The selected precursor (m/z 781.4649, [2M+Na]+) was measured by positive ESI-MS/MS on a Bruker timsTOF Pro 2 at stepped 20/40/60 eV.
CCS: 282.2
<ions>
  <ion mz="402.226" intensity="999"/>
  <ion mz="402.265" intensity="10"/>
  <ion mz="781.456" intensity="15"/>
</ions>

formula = C22H29N5O
fragments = 402.226 C22H29N5NaO+
